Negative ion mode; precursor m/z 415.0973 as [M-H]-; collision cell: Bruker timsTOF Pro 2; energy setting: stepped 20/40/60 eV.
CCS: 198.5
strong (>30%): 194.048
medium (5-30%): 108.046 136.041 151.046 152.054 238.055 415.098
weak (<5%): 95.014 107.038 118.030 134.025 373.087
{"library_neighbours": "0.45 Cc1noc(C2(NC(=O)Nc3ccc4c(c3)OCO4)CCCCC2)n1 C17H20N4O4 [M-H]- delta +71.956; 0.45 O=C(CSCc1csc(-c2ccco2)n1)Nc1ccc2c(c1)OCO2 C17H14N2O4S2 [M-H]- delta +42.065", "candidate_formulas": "C15H19Cl2FN8O (+0.7 ppm), C20H20N2O6S (+0.9 ppm), C14H19ClFN8O2P (+1.1 ppm), C13H21ClN10S2 (-8.4 ppm), C18H23Cl2FN4S (+9.9 ppm); 238 CHNOPSFCl formulas within 10 ppm", "formula": "C20H20N2O6S", "precursor_ion": "C20H19N2O6S-", "fragments": "238.055 C11H12NO3S-; 152.054 C8H10NS-; 151.046 C8H9NS-; 136.041 C7H6NO2-; 108.046 C6H6NO-", "name": "[(1,3-dioxaindan-5-yl)carbamoyl]methyl 2-acetamido-4,5,6,7-tetrahydro-1-benzothiophene-3-carboxylate", "smiles": "CC(=O)Nc1sc2c(c1C(=O)OCC(=O)Nc1ccc3c(c1)OCO3)CCCC2"}
